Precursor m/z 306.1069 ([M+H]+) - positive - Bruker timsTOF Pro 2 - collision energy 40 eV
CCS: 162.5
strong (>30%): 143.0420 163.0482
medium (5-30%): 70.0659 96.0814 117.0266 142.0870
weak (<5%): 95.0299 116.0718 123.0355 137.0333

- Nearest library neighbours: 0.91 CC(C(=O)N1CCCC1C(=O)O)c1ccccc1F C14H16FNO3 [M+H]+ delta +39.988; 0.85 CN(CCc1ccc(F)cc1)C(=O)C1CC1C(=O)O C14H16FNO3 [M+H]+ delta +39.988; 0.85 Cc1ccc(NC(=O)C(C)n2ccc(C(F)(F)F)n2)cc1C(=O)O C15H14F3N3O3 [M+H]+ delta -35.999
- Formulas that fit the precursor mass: C12H14F3N3O3 (+2.9 ppm), C11H19ClF3NO3 (-3.1 ppm), C17H17ClFNO (+4.4 ppm); 43 CHNOPSFCl formulas within 10 ppm
- Give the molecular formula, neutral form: C12H14F3N3O3
- Any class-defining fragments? 70.0659 = pyrrolinium (proline/pyrrolidine immonium)
- Structure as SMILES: CC(C(=O)N1CCCC1C(=O)O)n1ccc(C(F)(F)F)n1
